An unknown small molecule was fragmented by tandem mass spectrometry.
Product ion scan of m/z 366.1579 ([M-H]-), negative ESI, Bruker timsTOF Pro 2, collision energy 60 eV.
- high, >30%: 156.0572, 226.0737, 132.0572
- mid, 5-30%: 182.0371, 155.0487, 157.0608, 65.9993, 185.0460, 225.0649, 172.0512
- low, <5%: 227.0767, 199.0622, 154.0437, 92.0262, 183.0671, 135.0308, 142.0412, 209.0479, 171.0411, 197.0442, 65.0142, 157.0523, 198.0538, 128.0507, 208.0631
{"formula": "C19H21N5O3", "smiles": "CC(C)C1OCCC1C(=O)Nc1ccccc1-n1ncc2c(=O)[nH]cnc21"}
